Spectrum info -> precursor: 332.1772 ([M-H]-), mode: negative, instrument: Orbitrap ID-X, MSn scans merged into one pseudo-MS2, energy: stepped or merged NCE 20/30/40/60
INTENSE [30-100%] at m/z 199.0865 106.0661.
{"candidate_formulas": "C13H25ClFN7 (+0.2 ppm), C21H23N3O (+1.1 ppm), C8H22F3N9O2 (-1.1 ppm), C10H26ClF2N7O (-3.2 ppm); 14 CHNOPSFCl formulas within 5 ppm", "formula": "C21H23N3O", "smiles": "Cc1ccccc1NC(=O)NCC#CCN1CCc2ccccc2C1"}
